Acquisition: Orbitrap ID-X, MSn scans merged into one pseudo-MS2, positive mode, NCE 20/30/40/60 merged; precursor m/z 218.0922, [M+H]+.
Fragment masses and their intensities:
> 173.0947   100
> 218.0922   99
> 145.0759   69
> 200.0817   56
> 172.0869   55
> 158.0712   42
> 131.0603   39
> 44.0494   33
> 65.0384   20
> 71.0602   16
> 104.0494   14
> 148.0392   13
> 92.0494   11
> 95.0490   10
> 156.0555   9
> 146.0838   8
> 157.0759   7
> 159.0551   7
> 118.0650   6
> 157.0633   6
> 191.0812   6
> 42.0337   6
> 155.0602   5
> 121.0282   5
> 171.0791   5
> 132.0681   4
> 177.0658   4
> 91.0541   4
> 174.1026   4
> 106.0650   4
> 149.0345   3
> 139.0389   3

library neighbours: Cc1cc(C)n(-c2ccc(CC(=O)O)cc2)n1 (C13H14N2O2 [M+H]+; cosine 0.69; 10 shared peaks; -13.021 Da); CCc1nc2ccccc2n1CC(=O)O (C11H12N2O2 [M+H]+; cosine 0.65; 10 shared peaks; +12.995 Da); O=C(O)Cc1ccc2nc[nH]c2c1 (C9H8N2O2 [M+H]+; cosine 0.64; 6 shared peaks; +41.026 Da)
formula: C11H11N3O2
smiles: Cn1cc(Nc2cccc(C(=O)O)c2)cn1
name: 3-[(1-methyl-1H-pyrazol-4-yl)amino]benzoic acid
